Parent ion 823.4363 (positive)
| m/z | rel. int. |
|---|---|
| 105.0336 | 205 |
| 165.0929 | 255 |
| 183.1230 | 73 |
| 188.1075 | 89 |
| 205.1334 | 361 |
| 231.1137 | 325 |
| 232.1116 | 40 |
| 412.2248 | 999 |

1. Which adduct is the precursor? [2M+H]+
2. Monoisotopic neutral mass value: 411.2158
3. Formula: C23H29N3O4
4. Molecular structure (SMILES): c1c(CCNC(=O)NC2CCN(C(=O)c3ccccc3)CC2)ccc(OC)c1OC
5. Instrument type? Bruker timsTOF Pro 2
6. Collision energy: 20/40/60 eV combined
7. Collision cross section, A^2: 280.5
